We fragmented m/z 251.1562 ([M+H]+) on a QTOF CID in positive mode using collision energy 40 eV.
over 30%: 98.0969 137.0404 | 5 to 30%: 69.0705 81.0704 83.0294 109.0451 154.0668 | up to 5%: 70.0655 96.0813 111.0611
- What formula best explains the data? C14H19FN2O
- SMILES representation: Cc1ccc(F)c(C(=O)NC2CCNCC2C)c1
